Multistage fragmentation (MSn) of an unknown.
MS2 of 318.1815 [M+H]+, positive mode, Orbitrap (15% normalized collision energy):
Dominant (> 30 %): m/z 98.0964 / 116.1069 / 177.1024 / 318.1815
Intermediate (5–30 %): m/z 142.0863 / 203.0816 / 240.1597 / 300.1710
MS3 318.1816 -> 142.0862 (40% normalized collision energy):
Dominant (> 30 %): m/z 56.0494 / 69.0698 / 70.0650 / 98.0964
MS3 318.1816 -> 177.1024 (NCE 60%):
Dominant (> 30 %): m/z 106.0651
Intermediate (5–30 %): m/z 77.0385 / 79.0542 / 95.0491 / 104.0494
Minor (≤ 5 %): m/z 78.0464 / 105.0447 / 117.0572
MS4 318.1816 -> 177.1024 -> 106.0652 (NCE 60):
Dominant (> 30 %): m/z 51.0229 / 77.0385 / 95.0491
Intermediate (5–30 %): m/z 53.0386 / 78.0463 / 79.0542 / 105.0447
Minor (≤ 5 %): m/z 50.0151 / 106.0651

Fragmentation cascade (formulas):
C17H24N3O3+ -(C10H12N2O)-> C7H12NO2+
C17H24N3O3+ -(C7H11NO2)-> C10H13N2O+ -(C3H5NO)-> C7H8N+
Formula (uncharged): C17H23N3O3. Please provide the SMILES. C1(NC(=O)N2CCCC(C)(O)C2)CCN(c2ccccc2)C1=O.
